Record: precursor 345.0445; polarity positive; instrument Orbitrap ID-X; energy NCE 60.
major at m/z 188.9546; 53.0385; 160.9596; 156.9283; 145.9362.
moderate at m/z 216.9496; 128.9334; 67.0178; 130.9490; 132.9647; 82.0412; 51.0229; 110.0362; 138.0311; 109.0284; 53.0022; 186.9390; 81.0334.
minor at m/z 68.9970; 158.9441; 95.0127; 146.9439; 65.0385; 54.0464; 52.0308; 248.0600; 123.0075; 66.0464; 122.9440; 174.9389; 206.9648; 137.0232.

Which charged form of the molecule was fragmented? [M+H]+. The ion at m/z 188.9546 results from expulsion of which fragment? C7H12N2O2. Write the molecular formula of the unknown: C13H17BrN2O4. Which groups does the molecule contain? ester, amide, methoxy, tertiary amine, piperazine, furan, aryl bromide. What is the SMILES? COC(=O)c1cc(Br)oc1CN1CCN(C(C)=O)CC1.
